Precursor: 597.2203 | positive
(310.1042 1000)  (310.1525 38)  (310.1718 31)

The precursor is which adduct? [2M+Na]+. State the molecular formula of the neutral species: C16H17NO4. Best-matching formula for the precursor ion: C32H34N2NaO8+. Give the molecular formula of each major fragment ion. 310.1042 C16H17NNaO4+. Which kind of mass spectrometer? Bruker timsTOF Pro 2. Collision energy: 20 eV. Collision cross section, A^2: 235.1.
